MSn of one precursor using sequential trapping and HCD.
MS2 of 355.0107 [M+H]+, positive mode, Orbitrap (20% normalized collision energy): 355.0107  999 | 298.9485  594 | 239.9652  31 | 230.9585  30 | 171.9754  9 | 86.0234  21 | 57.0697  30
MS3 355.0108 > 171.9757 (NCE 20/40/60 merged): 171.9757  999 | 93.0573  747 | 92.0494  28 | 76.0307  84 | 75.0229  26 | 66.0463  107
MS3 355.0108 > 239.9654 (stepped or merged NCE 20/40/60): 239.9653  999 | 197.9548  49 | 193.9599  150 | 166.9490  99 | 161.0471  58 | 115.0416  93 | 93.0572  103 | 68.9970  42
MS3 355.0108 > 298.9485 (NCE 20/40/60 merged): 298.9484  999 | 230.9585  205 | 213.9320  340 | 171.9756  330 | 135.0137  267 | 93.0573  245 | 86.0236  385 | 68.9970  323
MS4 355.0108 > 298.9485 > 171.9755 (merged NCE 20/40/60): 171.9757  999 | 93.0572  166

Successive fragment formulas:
C14H16BrN2O2S+ -(C4H8)-> C10H8BrN2O2S+
Formula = C14H15BrN2O2S
Smiles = CC(C)CSc1nc(O)cc(=O)n1-c1ccc(Br)cc1
